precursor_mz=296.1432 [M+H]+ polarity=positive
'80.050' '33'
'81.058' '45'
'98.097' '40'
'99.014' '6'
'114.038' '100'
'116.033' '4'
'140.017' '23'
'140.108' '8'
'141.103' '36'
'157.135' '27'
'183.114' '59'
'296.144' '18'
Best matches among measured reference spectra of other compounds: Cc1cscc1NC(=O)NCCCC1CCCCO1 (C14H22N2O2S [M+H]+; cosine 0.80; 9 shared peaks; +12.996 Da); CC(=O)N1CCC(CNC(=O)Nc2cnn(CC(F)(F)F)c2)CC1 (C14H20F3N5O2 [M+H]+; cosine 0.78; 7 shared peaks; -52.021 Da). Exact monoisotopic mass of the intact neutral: 295.1354. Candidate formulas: C14H21N3O2S (+1.6 ppm), C11H19F6NO (-3.9 ppm), C12H26NO3PS (-4.0 ppm); 24 CHNOPSFCl formulas within 10 ppm. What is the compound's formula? C14H21N3O2S. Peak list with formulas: 183.114 C9H15N2O2+, 114.038 C5H8NS+, 81.058 C5H7N+. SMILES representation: CC(=O)N1CCC(CNC(=O)Nc2ccc(C)s2)CC1. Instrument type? Bruker timsTOF Pro 2. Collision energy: stepped 20/40/60 eV. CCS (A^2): 168.2.
